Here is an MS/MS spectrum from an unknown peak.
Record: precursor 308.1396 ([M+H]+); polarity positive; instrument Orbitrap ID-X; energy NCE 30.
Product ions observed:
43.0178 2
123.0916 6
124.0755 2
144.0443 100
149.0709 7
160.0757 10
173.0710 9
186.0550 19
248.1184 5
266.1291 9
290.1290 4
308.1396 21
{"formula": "C18H17N3O2", "groups": "amide, benzene ring, pyridine", "smiles": "Cc1cc(C)nc(NC(=O)c2c(-c3ccccc3)noc2C)c1", "name": "N-(4,6-dimethylpyridin-2-yl)-5-methyl-3-phenyl-1,2-oxazole-4-carboxamide"}
